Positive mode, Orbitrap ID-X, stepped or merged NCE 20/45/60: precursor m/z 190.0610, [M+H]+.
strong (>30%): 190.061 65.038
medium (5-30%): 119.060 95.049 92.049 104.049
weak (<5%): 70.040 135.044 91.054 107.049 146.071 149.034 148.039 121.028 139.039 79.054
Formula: C9H7N3O2
Fragments: 107.049 C7H7O+; 95.049 C6H7O+; 70.040 C2H4N3+
Groups: carboxylic acid; benzene ring
Smiles: O=C(O)c1ccc(-n2cncn2)cc1
